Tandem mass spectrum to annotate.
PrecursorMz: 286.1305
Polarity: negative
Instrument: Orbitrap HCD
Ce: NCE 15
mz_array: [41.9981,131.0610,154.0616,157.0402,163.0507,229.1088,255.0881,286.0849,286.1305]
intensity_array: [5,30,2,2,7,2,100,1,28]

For [M-H]- the neutral molecule weighs 286.1305 + 1.0073 = 287.1378.
10 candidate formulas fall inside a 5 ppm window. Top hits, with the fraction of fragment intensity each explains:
C14H25NOS2 +0.1 ppm, 72%
C9H18ClN9 +1.4 ppm, 97%
C14H17N5O2 -1.6 ppm, 100%
Only C14H17N5O2 explains m/z 41.9981, assigning it to CNO-; C9H18ClN9 does not.
With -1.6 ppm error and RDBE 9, C14H17N5O2 fits the fragments better than the alternatives.
Explained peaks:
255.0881 C13H11N4O2-, loss of methylamine (CH5N)
131.0610 C8H7N2-, loss of C6H9N3O2
41.9981 CNO-, loss of C13H16N4O; cyanate
Structural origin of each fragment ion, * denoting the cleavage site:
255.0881 *C(=O)NC1CN(C(=O)Cc2ccc3cn[nH]c3c2)C1
131.0610 *Cc1ccc2cn[nH]c2c1
Best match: CNC(=O)NC1CN(C(=O)Cc2ccc3cn[nH]c3c2)C1 [C14H17N5O2]
